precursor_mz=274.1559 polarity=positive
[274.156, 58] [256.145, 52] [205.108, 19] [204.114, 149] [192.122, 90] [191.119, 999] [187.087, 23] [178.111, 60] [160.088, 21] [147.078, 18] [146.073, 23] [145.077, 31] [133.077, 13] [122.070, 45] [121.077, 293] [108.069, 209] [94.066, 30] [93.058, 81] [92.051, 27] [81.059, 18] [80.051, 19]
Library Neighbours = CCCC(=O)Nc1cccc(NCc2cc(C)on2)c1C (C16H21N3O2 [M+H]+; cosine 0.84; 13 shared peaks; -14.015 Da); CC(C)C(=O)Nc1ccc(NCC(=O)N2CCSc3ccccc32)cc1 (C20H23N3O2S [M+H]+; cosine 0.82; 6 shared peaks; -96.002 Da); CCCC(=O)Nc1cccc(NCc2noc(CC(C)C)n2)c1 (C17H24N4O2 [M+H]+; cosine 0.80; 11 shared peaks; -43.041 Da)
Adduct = [M+H]+
Formula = C15H19N3O2
Precursor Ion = C15H20N3O2+
Fragments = 204.114 C11H14N3O+; 191.119 C11H15N2O+; 121.077 C7H9N2+; 108.069 C6H8N2+; 93.058 C6H7N+
Rdbe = 8
Smiles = Cc1cc(CNc2cccc(NC(=O)C(C)C)c2)no1
Instrument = Bruker timsTOF Pro 2
Collision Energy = stepped 20/40/60 eV
Ccs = 164.0
